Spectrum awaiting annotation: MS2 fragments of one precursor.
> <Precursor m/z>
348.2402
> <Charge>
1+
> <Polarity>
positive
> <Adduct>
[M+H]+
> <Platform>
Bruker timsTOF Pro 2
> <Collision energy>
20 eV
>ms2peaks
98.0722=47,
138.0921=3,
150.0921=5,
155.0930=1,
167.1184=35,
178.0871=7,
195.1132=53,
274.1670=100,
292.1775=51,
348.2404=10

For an [M+H]+ ion, the uncharged species has mass 348.2402 - 1.0073 = 347.2329 Da.
Formula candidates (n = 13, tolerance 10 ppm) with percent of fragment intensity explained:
C15H30FN5O3 -1.0 ppm, 83%
C18H29N5O2 +2.3 ppm, 100%
C16H34N3O3P -2.5 ppm, 79%
C18H37NOS2 +3.6 ppm, 83%
C13H30ClN9 +4.8 ppm, 99%
C13H30ClN9 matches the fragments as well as C18H29N5O2; still, the formula is C18H29N5O2 (+2.3 ppm, RDBE 7).
Assigned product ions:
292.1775 C14H22N5O2+, loss of butene (C4H8)
274.1670 C14H20N5O+, loss of C4H10O
195.1132 C10H15N2O2+, loss of C8H15N3
178.0871 C10H12NO2+, loss of C8H18N4
167.1184 C9H15N2O+, loss of C9H15N3O
150.0921 C9H12NO+, loss of C9H18N4O
138.0921 C8H12NO+, loss of C10H18N4O
98.0722 C4H8N3+, loss of C14H22N2O2
Pretty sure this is Cc1cc(NC(=O)CNC2CCC(=O)NC23CCC3)n(C(C)(C)C)n1 - formula checks out as C18H29N5O2.
